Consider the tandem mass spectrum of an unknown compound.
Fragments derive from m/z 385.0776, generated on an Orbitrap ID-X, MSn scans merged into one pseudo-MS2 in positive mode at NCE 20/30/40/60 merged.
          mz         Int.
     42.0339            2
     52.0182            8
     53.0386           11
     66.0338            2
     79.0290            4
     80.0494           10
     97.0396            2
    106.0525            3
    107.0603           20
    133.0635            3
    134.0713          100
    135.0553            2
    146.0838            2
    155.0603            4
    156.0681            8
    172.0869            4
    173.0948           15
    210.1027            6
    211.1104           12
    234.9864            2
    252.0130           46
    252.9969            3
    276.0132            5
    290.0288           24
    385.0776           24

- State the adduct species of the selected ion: [M+H]+
- What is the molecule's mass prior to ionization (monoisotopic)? 384.0698
- Looking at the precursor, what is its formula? C17H18BrN6+
- Exercise: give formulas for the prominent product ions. 290.0288 C13H13BrN3+, 252.0130 C10H11BrN3+, 173.0948 C10H11N3+, 134.0713 C7H8N3+, 107.0603 C6H7N2+
- Can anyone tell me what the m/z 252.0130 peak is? C10H11BrN3+
- Product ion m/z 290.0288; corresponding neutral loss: C4H5N3
- Molecular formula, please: C17H17BrN6
- Calc. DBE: 12
- Does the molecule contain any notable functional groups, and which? pyridine, aryl bromide
- Candidate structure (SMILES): Cc1nc2nc(NC3CN(c4cnccn4)C3)ccc2c(C)c1Br
